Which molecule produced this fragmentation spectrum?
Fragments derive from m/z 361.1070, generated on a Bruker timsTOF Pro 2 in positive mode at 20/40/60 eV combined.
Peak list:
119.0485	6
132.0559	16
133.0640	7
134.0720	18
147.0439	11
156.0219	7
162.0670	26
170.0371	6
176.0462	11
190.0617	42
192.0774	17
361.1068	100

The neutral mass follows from [M+H]+ as 361.1070 - 1.0073 = 360.0997 Da.
Considering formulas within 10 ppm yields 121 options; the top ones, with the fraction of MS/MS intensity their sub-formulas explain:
C22H16O5 -0.1 ppm, 100%
C17H17ClN4O3 +2.2 ppm, 100%
C19H17FO6 -3.3 ppm, 100%
Both C17H17ClN4O3 and C22H16O5 account for the product ions equally. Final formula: C17H17ClN4O3 (+2.2 ppm, RDBE 11).
Peak-by-peak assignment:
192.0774 C9H10N3O2+, loss of C8H8ClNO
190.0617 C9H8N3O2+, loss of C8H10ClNO
162.0670 C8H8N3O+, loss of C9H10ClNO2
134.0720 C7H8N3+, loss of C10H10ClNO3
132.0559 C7H6N3+, loss of C10H12ClNO3
The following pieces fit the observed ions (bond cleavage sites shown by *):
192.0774 *C(=O)c1cnc2c(cnn2C)c1OC
190.0617 *C(=O)c1cnc2c(cnn2C)c1OC
162.0670 *c1cnc2c(cnn2C)c1OC
134.0720 *c1cnc2c(cnn2C)c1*
It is N-(3-chloro-4-methoxyphenyl)-4-methoxy-N,1-dimethyl-1H-pyrazolo[3,4-b]pyridine-5-carboxamide, C17H17ClN4O3; SMILES string COc1ccc(N(C)C(=O)c2cnc3c(cnn3C)c2OC)cc1Cl.
